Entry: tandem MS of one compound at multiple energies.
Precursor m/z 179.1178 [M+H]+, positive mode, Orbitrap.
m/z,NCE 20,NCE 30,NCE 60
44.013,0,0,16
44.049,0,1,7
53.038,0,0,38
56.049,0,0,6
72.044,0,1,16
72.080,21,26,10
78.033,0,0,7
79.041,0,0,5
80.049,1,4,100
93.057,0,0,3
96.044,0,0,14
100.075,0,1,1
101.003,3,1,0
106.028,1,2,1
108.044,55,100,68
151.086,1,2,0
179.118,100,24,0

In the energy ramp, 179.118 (C10H15N2O+) starts as the base peak and 80.049 (C5H6N+) ends as it.
Q: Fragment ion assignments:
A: 108.044 C6H6NO+, 80.049 C5H6N+, 72.080 C4H10N+, 72.044 C3H6NO+, 53.038 C4H5+
Q: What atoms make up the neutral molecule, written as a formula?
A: C10H14N2O
Q: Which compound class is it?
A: Pyridinecarboxylic acids and derivatives
Q: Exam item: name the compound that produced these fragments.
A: Nikethamide
Q: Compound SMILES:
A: CCN(CC)C(=O)c1cccnc1
